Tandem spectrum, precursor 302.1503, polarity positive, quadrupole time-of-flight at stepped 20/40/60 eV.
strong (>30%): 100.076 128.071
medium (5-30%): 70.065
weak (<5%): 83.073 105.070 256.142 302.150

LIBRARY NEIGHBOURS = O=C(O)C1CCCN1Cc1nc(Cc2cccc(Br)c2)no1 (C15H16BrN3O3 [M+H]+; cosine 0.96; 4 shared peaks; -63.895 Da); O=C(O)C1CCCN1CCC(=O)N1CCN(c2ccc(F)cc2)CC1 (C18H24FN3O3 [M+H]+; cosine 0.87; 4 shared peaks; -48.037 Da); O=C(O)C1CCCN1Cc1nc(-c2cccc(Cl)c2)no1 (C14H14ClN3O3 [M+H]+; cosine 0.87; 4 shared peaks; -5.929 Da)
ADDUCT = [M+H]+
FORMULA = C16H19N3O3
PRECURSOR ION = C16H20N3O3+
FRAGMENTS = 128.071 C6H10NO2+; 100.076 C5H10NO+; 70.065 C4H8N+
SMILES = Cc1ccccc1Cc1noc(CN2CCCC2C(=O)O)n1
NAME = (2R)-1-({3-[(2-methylphenyl)methyl]-1,2,4-oxadiazol-5-yl}methyl)pyrrolidine-2-carboxylic acid
